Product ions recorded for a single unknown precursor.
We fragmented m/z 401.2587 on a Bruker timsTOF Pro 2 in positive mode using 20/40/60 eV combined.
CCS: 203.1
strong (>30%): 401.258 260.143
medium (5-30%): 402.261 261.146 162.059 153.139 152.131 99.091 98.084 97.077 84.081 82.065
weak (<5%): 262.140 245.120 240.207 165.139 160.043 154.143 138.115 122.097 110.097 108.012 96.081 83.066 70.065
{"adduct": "[M+H]+", "formula": "C19H36N4O3S", "smiles": "CC1CCCC(NC(=O)CN2CCN(C3CCN(S(C)(=O)=O)CC3)CC2)C1"}
